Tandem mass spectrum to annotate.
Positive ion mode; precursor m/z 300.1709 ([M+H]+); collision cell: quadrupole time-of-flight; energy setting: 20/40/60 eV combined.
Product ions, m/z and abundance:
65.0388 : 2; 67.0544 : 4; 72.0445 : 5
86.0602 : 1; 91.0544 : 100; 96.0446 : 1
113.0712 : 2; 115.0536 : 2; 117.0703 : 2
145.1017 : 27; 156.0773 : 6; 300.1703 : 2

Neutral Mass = 299.1634
Precursor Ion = C17H22N3O2+
Fragments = 156.0773 C6H10N3O2+, 145.1017 C11H13+, 91.0544 C7H7+, 67.0544 C5H7+
Diagnostic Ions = 91.0544 = benzyl/tropylium
Formula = C17H21N3O2
Rdbe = 9
Groups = urea, benzene ring
Smiles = Cc1noc(C)c1NC(=O)NC(c1ccccc1)C1CCC1
